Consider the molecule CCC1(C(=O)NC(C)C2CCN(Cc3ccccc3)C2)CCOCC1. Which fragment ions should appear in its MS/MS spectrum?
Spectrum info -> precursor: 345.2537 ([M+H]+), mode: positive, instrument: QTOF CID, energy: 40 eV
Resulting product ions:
m/z	69.0706	83.0860	91.0549	95.0862	96.0813	113.0967	186.1278	188.1436	205.1705	345.2546
height	35	26	999	195	86	266	24	304	20	144
assignment	C5H9+	C6H11+	C7H7+	C7H11+	C6H10N+	C7H13O+	C13H16N+	C13H18N+	C13H21N2+	C21H33N2O2+
CCS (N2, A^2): 185.8
